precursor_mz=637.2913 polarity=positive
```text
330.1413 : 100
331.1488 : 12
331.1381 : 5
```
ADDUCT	[2M+Na]+
NEUTRAL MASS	307.1508
FORMULA	C13H20F3N3O2
INSTRUMENT	Bruker timsTOF Pro 2
COLLISION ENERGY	40 eV
CCS	237.8
